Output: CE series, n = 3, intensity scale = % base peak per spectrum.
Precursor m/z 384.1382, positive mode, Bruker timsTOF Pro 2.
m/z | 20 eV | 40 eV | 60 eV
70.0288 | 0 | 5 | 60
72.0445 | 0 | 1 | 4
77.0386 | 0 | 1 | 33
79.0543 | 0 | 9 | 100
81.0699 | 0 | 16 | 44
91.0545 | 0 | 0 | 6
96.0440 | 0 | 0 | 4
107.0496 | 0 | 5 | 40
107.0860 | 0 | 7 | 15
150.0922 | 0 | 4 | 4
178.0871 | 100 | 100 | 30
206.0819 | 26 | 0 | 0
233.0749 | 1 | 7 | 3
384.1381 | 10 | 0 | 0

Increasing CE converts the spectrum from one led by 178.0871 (C10H12NO2+) to one led by 79.0543 (C6H7+).
What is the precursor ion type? [M+H]+. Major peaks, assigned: 206.0819 C11H12NO3+; 178.0871 C10H12NO2+; 107.0496 C7H7O+; 81.0699 C6H9+; 79.0543 C6H7+; 77.0386 C6H5+; 70.0288 C3H4NO+. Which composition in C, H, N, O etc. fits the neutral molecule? C20H21N3O3S. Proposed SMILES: CC(C(=O)Nc1sc2c(c1C#N)CCCC2)N1C(=O)C2CC=CCC2C1=O.
